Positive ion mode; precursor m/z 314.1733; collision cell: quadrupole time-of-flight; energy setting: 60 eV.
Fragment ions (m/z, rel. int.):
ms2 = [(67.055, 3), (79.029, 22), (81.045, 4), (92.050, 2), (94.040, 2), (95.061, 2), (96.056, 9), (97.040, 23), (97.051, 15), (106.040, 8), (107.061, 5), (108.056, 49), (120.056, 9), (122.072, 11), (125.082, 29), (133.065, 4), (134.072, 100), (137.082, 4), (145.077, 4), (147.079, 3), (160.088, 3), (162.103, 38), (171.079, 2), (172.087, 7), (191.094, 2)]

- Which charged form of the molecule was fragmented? [M+H]+
- What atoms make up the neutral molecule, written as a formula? C15H19N7O
- Assigned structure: O=C(C1CCCN(c2ncccn2)C1)N1CCCn2ncnc21
